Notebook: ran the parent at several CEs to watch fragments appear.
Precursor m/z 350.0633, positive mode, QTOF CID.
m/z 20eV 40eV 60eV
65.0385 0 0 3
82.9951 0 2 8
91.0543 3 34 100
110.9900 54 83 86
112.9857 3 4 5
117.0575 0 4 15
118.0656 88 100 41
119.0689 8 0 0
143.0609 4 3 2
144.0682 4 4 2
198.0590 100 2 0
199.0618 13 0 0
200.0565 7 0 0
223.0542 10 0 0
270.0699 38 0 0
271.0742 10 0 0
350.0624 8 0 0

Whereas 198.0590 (C9H12NO2S+) is the most intense fragment under gentle conditions, 91.0543 (C7H7+) prevails under harsh ones.
1. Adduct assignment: [M+H]+
2. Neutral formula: C15H15N3O3S2
3. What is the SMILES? N(Cc1noc(-c2cccs2)n1)c1ccccc1CS(C)(=O)=O
